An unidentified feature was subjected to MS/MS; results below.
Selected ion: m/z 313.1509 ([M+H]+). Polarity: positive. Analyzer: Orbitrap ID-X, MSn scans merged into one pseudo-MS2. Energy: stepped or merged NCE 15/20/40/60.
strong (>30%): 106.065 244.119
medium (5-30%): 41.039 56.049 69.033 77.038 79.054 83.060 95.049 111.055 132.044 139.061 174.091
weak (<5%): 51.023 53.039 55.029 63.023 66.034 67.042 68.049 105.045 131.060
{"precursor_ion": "C14H17N8O+", "fragments": "244.119 C12H14N5O+; 106.065 C7H8N+; 69.033 C4H5O+", "diagnostic_ions": "77.038 = phenyl", "formula": "C14H16N8O", "smiles": "O=C(CCCn1cnnn1)Nc1ccc(Cn2cncn2)cc1"}
